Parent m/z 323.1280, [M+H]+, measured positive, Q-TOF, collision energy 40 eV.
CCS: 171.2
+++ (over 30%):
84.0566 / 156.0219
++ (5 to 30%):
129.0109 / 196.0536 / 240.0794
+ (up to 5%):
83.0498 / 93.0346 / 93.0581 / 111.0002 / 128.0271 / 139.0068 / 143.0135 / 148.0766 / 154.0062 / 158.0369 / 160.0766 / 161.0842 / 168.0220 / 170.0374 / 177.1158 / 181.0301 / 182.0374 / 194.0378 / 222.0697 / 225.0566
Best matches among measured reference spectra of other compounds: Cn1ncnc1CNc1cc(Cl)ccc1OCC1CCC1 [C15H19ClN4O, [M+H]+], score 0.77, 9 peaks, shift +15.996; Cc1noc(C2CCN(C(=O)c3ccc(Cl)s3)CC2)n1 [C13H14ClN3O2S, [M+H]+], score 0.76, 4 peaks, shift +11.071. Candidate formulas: C17H19FO5 (-2.9 ppm), C15H19ClN4O2 (+3.3 ppm), C10H16F6N4O (-6.5 ppm), C18H15FN4O (-7.0 ppm), C20H19ClN2 (-9.2 ppm); 59 CHNOPSFCl formulas within 10 ppm. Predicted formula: C15H19ClN4O2. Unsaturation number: 8. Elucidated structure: N(Cc1nncn1C)c1cc(Cl)ccc1OCC1CCCO1.
